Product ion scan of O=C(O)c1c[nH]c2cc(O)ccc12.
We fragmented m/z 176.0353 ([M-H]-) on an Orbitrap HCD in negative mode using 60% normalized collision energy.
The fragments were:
medium (5-30%) at m/z 132.045; 104.050.
strong (above 30% of base peak) at m/z 131.037.
